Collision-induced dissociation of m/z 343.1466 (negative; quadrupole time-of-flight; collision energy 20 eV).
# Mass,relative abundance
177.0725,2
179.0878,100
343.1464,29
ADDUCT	[M-H]-
NEUTRAL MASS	344.1536
PRECURSOR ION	C19H20FN2O3-
FORMULA	C19H21FN2O3
GROUPS	amide; methoxy; benzene ring; pyridine; aryl fluoride
SMILES	COc1ccnc(CNC(=O)C2(c3cccc(F)c3)CCOCC2)c1
